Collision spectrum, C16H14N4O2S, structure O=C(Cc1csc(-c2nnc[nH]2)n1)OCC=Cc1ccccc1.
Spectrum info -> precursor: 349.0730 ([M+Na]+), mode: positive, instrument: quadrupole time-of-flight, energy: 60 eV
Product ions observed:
strong (>30%): 115.055 117.071 146.072 147.080
medium (5-30%): 91.054 119.062 227.060
weak (<5%): 77.038 78.034 79.043 93.057 103.054 104.049 105.046 132.057 148.074
CCS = 171.8
